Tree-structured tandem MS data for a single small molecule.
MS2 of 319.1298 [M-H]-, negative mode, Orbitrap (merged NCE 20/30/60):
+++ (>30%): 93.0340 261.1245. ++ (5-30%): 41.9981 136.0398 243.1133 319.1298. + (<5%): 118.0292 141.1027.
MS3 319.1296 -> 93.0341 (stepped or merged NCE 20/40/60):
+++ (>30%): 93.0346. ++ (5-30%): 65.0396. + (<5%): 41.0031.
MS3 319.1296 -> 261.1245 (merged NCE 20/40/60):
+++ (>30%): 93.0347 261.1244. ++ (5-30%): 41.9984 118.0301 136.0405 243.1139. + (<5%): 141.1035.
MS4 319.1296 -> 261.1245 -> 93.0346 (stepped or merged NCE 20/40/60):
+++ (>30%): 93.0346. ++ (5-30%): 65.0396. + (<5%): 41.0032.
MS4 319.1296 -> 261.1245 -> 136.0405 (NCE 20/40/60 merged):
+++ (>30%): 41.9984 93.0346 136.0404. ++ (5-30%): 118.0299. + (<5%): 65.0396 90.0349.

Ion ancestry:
C16H19N2O5- -(C10H14N2O4)-> C6H5O-
C16H19N2O5- -(C2H2O2)-> C14H17N2O3- -(C8H12N2O2)-> C6H5O-
C16H19N2O5- -(C2H2O2)-> C14H17N2O3- -(C7H11NO)-> C7H6NO2-
formula: C16H20N2O5
smiles: NC(=O)C1CCCC(NC(=O)c2ccc(OCC(=O)O)cc2)C1
